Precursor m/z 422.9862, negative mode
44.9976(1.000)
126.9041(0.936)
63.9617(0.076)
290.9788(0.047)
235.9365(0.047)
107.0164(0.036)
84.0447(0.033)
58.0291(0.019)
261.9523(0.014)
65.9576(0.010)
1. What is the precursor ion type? [M+HCOO]-
2. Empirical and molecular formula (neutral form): C12H12FIN2O3
3. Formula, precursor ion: C13H13FIN2O5-
4. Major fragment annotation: 290.9788 C9H9FIN2-, 44.9976 CHO2-
5. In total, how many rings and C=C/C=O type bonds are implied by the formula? 7
6. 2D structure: C(C)(=O)NCC1CN(c2ccc(I)c(F)c2)C(=O)O1
7. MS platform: Orbitrap ID-X
8. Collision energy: NCE 60
